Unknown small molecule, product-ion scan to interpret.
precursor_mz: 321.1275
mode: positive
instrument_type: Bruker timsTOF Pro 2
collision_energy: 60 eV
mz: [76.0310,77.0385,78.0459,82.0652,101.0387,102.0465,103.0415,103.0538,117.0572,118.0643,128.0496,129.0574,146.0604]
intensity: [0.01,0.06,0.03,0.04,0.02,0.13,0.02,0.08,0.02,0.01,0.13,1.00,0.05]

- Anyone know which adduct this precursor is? [M+H]+
- Formula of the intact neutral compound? C16H20N2O3S
- Structure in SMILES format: CCOCC1CCN(S(=O)(=O)c2cccc3ncccc23)C1
